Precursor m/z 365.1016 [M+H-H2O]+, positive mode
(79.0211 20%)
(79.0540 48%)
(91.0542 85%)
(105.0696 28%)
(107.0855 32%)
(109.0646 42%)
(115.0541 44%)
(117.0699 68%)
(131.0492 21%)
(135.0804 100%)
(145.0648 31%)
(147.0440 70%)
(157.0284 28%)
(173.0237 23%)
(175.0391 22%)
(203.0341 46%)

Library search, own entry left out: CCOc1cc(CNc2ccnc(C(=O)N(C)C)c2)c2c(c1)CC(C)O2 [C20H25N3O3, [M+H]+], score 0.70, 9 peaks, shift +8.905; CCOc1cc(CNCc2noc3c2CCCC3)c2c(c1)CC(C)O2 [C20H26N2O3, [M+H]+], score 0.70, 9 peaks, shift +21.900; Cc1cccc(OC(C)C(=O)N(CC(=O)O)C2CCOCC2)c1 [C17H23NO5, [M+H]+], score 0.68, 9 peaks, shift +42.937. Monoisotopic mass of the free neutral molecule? 382.1053. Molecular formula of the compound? C21H18O7. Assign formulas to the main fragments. 147.0440 C9H7O2+, 135.0804 C9H11O+, 91.0542 C7H7+. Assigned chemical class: Phenylpropanoids and polyketides > Coumarins and derivatives > Furanocoumarins. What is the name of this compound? 2',3'-Epoxyindicolactone. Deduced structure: CC1=CC(CC2(C)OC2COc2c3occc3cc3ccc(=O)oc23)OC1=O. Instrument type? Orbitrap ID-X. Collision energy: NCE 60%.
